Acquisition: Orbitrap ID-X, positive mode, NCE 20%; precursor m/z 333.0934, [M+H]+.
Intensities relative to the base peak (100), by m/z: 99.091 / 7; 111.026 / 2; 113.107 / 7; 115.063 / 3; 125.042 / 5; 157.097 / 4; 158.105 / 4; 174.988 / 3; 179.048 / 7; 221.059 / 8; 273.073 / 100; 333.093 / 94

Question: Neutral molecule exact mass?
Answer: 332.0864
Question: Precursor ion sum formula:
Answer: C13H21N2O4S2+
Question: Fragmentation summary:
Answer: 273.073 C11H17N2O2S2+; 221.059 C7H13N2O4S+; 179.048 C5H11N2O3S+
Question: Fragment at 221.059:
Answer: C7H13N2O4S+
Question: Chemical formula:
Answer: C13H20N2O4S2
Question: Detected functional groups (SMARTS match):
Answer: carboxylic acid; tertiary amine; sulfonamide; piperazine; thiophene
Question: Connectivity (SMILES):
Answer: Cc1cc(C)c(S(=O)(=O)N2CCN(CCC(=O)O)CC2)s1
